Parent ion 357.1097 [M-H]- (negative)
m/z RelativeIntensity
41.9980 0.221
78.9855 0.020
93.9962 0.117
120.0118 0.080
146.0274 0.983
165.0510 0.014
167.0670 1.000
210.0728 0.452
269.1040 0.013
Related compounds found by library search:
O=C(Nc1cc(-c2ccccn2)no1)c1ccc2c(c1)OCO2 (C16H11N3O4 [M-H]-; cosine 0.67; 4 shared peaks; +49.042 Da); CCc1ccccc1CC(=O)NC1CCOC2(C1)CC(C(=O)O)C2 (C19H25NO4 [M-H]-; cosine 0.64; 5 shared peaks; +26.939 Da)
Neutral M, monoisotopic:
358.1163
Provide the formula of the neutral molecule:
C16H20F2N2O3S
What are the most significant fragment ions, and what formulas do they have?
167.0670 C10H9F2-, 146.0274 C5H8NO2S-, 120.0118 C3H6NO2S-, 93.9962 CH4NO2S-, 41.9980 CNO-
Elucidated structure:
CC1(c2ccc(F)c(F)c2)CC1C(=O)NC1CC(NS(C)(=O)=O)C1
Which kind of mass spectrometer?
Orbitrap ID-X
Collision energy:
NCE 30%
